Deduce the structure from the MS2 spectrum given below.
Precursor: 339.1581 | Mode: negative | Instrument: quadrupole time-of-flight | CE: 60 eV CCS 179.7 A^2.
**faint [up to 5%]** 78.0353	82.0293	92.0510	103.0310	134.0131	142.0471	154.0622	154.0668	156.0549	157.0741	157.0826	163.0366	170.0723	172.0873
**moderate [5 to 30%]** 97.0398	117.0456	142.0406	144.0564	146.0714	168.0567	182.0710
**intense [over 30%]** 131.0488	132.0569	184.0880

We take [M-H]-, so the intact neutral weighs 339.1581 + 1.0073 = 340.1654 Da.
Considering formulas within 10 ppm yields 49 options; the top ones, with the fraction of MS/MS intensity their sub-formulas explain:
C17H20N6O2 +1.8 ppm, 100%
C16H24N2O6 +5.7 ppm, 96%
C14H24N6O2S -8.1 ppm, 98%
Preferred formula C17H20N6O2 -- +1.8 ppm, RDBE 11, strongest fragment support.
Fragment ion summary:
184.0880 C11H10N3-, loss of C6H9N3O2
182.0710 C11H8N3-, loss of C6H11N3O2
146.0714 C8H8N3-, loss of C9H11N3O2
144.0564 C8H6N3-, loss of C9H13N3O2
132.0569 C7H6N3-, loss of C10H13N3O2
With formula C17H20N6O2, the structure that explains the spectrum is Cn1c(N2CCC(Nc3nc4ccccc4[nH]3)C2)cc(=O)n(C)c1=O.
